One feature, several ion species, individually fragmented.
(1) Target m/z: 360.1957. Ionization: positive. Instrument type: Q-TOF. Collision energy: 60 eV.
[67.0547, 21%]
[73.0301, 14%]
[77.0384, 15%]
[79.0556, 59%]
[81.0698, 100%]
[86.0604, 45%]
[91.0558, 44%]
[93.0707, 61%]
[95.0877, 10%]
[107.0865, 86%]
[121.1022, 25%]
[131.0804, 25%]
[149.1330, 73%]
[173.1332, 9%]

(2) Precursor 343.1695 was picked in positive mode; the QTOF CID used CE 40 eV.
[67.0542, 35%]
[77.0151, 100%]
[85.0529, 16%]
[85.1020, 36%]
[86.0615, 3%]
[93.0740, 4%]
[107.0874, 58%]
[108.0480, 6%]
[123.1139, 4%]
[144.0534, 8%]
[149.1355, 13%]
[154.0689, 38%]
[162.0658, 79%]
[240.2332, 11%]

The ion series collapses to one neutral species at 342.1619 from 360.1957 as [M+NH4]+, 342.1622 from 343.1695 as [M+H]+.
1. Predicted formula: C16H26N2O4S
2. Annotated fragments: from the [M+H]+ precursor, 108.0480 C3H10NOS+, 86.0615 C4H8NO+, 85.0529 C4H7NO+
3. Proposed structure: NC(=O)C1CN(S(=O)(=O)CC2C3CC4CC(C3)CC2C4)CCO1
4. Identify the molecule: 4-[(adamantan-2-yl)methanesulfonyl]morpholine-2-carboxamide
